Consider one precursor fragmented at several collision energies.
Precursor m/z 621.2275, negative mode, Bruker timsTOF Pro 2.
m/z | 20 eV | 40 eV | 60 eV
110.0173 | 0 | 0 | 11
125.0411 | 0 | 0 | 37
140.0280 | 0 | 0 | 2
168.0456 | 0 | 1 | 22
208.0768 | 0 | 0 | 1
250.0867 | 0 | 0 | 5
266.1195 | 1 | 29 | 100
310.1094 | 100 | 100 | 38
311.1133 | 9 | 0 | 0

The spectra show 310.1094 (C15H17FNO5-) as the strongest signal at low energy, with 266.1195 (C14H17FNO3-) taking its place at high energy.
- Adduct: [2M-H]-
- Propose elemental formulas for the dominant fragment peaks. 310.1094 C15H17FNO5-; 266.1195 C14H17FNO3-; 125.0411 C7H6FO-; 110.0173 C6H3FO-
- Empirical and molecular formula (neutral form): C15H18FNO5
- Write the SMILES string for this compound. O=C(O)C(NC(=O)c1ccc(F)c(OC)c1)C1CCOCC1
